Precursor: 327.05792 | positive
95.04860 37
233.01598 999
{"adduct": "[M+H]+", "formula": "C12H14N4O3S2", "instrument": "Orbitrap ID-X", "collision_energy": "30% (normalized)"}
